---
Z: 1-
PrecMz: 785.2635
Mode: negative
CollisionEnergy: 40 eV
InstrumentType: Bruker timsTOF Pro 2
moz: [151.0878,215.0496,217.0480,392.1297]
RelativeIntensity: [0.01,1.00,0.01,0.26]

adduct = [2M-H]-
neutral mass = 393.1358
formula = C18H23N3O5S
fragments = 215.0496 C8H11N2O3S-
rdbe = 9
smiles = CC(C)(C(=O)O)c1ccc(NS(=O)(=O)c2cnn(C3CCOCC3)c2)cc1
name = 2-methyl-2-{4-[1-(oxan-4-yl)-1H-pyrazole-4-sulfonamido]phenyl}propanoic acid
